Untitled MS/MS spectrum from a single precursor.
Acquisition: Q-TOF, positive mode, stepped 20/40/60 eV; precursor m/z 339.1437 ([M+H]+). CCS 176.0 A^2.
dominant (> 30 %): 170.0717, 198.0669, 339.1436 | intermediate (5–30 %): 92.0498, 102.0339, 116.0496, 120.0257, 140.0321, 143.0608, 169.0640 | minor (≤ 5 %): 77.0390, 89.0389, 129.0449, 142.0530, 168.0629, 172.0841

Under [M+H]+, neutral M equals 339.1437 - 1.0073 = 338.1364 Da.
Elemental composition C16H17F3N4O (+2.9 ppm, RDBE 9), picked from 56 formulas within 10 ppm.
Sub-formulas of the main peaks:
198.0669 C11H8N3O+, loss of C5H10F3N
170.0717 C10H8N3+, loss of C6H10F3NO
168.0629 C6H9F3NO+, loss of C10H9N3
143.0608 C9H7N2+, loss of C7H11F3N2O
140.0321 C4H5F3NO+, loss of C12H13N3
120.0257 C4H4F2NO+, loss of C12H14FN3
116.0496 C8H6N+, loss of C8H12F3N3O
102.0339 C7H4N+, loss of C9H14F3N3O
92.0498 C6H6N+, loss of C10H12F3N3O
Fragment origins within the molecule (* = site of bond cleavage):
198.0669 *C(=O)c1cccc(Nc2cnccn2)c1
170.0717 *c1cccc(Nc2cnccn2)c1
168.0629 *C(=O)N(CC)CCC(F)(F)F
140.0321 *C(=O)N(*)CCC(F)(F)F
Record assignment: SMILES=C(=O)(c1cccc(Nc2cnccn2)c1)N(CC)CCC(F)(F)F; formula=C16H17F3N4O
